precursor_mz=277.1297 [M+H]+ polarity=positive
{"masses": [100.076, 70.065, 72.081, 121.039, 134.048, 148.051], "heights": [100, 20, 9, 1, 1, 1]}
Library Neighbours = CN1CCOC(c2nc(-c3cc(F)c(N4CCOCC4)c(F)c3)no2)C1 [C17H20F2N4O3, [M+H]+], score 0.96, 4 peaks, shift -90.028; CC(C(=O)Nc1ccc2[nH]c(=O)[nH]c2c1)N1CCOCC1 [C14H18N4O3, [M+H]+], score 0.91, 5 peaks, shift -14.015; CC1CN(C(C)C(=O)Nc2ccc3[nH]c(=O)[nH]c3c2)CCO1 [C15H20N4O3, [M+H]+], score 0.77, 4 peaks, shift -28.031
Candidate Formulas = C13H16N4O3 (+0.7 ppm), C10H17FN4O4 (-3.5 ppm), C9H20F3N2O2P (+3.5 ppm), C11H15F3N4O (+9.5 ppm); 17 CHNOPSFCl formulas within 10 ppm
Formula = C13H16N4O3
Diagnostic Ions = 100.076 = methylene-morpholinium
Smiles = O=C(CN1CCOCC1)Nc1ccc2[nH]c(=O)[nH]c2c1
Instrument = Bruker timsTOF Pro 2
Collision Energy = 60 eV
Ccs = 170.6
